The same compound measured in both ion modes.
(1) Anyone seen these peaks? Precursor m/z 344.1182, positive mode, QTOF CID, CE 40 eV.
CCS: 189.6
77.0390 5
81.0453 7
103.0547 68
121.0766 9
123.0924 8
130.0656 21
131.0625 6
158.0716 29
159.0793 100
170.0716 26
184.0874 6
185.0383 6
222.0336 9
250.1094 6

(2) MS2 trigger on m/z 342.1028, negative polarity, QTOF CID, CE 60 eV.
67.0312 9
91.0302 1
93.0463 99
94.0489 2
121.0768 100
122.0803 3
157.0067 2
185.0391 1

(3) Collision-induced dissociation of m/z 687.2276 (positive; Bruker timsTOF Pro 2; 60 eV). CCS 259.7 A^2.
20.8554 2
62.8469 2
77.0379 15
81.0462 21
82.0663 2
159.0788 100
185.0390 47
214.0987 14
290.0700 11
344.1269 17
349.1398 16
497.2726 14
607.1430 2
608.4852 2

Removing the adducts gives 343.1109 from 344.1182 as [M+H]+, 343.1101 from 342.1028 as [M-H]-, 343.1102 from 687.2276 as [2M+H]+.
FORMULA	C16H17N5O2S
FRAGMENTS	from the [M-H]- precursor, 121.0768 C7H9N2-; 93.0463 C5H5N2-; 67.0312 C3H3N2-
SMILES	O=S(=O)(Nc1cc(-c2ccccc2)n[nH]1)c1cnn(C2CCC2)c1
